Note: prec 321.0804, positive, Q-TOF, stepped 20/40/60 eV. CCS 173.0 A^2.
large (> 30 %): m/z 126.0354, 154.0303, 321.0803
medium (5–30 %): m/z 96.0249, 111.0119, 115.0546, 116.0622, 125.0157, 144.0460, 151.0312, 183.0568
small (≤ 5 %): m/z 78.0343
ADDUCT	[M+H]+
NEUTRAL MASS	320.0728
CANDIDATE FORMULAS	C16H14ClFN2O2 (+1.1 ppm), C14H10F6N2 (-5.3 ppm), C9H11ClF2N8O (+5.9 ppm); 75 CHNOPSFCl formulas within 10 ppm
FORMULA	C16H14ClFN2O2
FRAGMENTS	154.0303 C7H5FNO2+, 151.0312 C9H8Cl+, 126.0354 C6H5FNO+, 116.0622 C9H8+, 115.0546 C9H7+
SMILES	COc1cnc(C(=O)N2CC(c3ccc(Cl)cc3)C2)c(F)c1
